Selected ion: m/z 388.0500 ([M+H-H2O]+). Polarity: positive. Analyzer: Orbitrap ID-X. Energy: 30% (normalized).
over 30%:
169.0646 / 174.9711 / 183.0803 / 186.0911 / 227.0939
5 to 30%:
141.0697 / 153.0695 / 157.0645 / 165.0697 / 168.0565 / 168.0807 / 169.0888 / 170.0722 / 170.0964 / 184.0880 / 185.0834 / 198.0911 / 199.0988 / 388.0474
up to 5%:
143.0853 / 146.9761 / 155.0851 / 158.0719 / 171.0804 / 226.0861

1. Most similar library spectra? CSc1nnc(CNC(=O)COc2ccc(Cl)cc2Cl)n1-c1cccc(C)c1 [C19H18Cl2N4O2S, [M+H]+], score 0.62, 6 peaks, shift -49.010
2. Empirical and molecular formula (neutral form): C20H17Cl2NO4
3. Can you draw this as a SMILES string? c1ccc(-c2ccc(C(O)CNC(=O)COc3ccc(Cl)cc3Cl)cc2)o1
